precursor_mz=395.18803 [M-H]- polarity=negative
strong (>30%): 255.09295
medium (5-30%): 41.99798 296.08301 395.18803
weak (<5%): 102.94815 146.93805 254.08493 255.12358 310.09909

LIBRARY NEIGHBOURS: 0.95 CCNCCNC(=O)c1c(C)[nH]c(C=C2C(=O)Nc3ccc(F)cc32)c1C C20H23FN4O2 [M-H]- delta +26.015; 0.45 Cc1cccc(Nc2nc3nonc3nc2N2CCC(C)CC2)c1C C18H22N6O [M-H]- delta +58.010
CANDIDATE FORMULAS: C22H25FN4O2 (-2.1 ppm), C24H29ClN2O (-3.9 ppm), C21H32O5S (-4.4 ppm); 42 CHNOPSFCl formulas within 5 ppm
FORMULA: C22H25FN4O2
FRAGMENTS: 41.99798 CNO-
DIAGNOSTIC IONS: 41.99798 = cyanate
SMILES: Cc1[nH]c(C=C2C(=O)Nc3ccc(F)cc32)c(C)c1C(=O)NCCN1CCCC1
NAME: Toceranib
INSTRUMENT: Orbitrap ID-X
COLLISION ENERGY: 45% (normalized)
